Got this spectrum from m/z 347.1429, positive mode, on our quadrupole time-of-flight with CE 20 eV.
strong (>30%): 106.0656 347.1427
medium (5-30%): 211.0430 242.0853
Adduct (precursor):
[M+H]+
What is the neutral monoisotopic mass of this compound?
346.1351
Elemental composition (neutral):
C18H22N2O3S
Any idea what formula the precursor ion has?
C18H23N2O3S+
What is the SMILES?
CC(c1ccccn1)N(C)S(=O)(=O)c1cccc2c1OC(C)(C)C2
